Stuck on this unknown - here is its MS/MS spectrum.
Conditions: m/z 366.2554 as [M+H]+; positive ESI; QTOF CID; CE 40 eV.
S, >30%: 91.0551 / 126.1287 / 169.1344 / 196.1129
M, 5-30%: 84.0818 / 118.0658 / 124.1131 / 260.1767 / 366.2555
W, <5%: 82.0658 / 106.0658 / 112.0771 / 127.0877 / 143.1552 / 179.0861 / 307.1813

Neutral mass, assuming [M+H]+: 366.2554 - 1.0073 = 365.2481 Da.
Even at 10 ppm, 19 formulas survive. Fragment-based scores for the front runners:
C23H31N3O +3.9 ppm, 100%
C13H29F2N9O +5.0 ppm, 73%
C15H35N5O3S +5.6 ppm, 71%
C17H36FN3O2S -8.5 ppm, 70%
C15H30F3N7 -9.2 ppm, 71%
Final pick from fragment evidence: C23H31N3O, at +3.9 ppm, RDBE 10.
Fragment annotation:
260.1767 C15H22N3O+, loss of C8H10
196.1129 C14H14N+, loss of C9H18N2O
169.1344 C9H17N2O+, loss of C14H15N
126.1287 C8H16N+, loss of C15H16N2O
124.1131 C8H14N+, loss of C15H18N2O
91.0551 C7H7+, loss of C16H25N3O; benzyl/tropylium
84.0818 C5H10N+, loss of C18H22N2O; tetrahydropyridinium (piperidine type)
Substructure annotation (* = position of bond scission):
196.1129 *CN(Cc1ccccc1)c1ccccc1
169.1344 *C(=O)NC1CCN(C(C)C)CC1
126.1287 *C1CCN(C(C)C)CC1
124.1131 *C1CCN(C(C)C)CC1
Annotation: CC(C)N1CCC(NC(=O)CN(Cc2ccccc2)c2ccccc2)CC1, C23H31N3O
